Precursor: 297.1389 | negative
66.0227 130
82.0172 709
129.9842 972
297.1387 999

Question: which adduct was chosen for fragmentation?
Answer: [M-H]-
Question: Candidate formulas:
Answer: C13H22N4O2S (-0.6 ppm), C14H28Cl2O2 (-1.5 ppm), C11H21F3N4S (+7.6 ppm), C9H22N4O7 (-9.0 ppm); 27 CHNOPSFCl formulas within 10 ppm
Question: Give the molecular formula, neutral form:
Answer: C13H22N4O2S
Question: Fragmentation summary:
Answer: 129.9842 C3H2N2O2S-, 66.0227 C3H2N2-
Question: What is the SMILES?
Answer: CC1CN(S(=O)(=O)c2ncc[nH]2)CCN1C1CCCC1
Question: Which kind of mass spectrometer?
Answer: Bruker timsTOF Pro 2
Question: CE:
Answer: 40 eV
Question: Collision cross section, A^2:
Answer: 170.8
